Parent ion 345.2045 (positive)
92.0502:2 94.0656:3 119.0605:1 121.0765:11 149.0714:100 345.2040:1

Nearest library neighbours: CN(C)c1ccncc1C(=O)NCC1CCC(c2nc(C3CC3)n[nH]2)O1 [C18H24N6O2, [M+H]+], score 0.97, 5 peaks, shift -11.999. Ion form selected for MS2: [M+H]+. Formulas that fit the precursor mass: C17H24N6O2 (+3.3 ppm), C12H30FN4O4P (-4.8 ppm), C12H25ClN10 (+5.8 ppm), C14H30F2N2O3S (+7.9 ppm), C19H33ClOS (+9.2 ppm); 37 CHNOPSFCl formulas within 10 ppm. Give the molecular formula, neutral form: C17H24N6O2. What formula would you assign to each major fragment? 149.0714 C8H9N2O+; 121.0765 C7H9N2+. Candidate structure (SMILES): CN(C)c1ccncc1C(=O)NCC1CC(c2nncn2C)CC1O. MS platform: Bruker timsTOF Pro 2. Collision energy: 40 eV. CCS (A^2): 177.3.
